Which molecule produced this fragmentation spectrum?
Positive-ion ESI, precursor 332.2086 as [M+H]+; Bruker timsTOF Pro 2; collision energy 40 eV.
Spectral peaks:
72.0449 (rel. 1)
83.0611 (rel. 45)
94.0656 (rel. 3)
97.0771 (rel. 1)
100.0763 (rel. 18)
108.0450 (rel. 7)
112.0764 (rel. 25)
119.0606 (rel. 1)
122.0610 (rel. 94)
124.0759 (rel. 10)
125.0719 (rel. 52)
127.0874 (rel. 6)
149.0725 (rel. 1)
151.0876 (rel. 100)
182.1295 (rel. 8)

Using [M+H]+, the arithmetic 332.2086 - 1.0073 gives 331.2013 Da for M.
My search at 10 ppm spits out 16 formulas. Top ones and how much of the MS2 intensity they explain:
C17H25N5O2 +1.5 ppm, 100%
C14H26FN5O3 -1.9 ppm, 100%
C15H30N3O3P -3.5 ppm, 100%
Tie-break: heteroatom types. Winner C17H25N5O2 (+1.5 ppm, RDBE 8); runner-up C14H26FN5O3 needs more element kinds.
Formulas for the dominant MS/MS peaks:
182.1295 C9H16N3O+, loss of C8H10N2O
151.0876 C8H11N2O+, loss of C9H15N3O
125.0719 C6H9N2O+, loss of C11H17N3O
124.0759 C7H10NO+, loss of C10H16N4O
122.0610 C7H8NO+, loss of C10H18N4O
112.0764 C6H10NO+, loss of C11H16N4O
108.0450 C6H6NO+, loss of C11H20N4O
100.0763 C5H10NO+, loss of C12H16N4O; methylene-morpholinium
83.0611 C4H7N2+, loss of C13H19N3O2
Our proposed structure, COc1ccc(CNCC2OCCN(C)C2c2cncn2C)cn1, matches the formula C17H25N5O2.
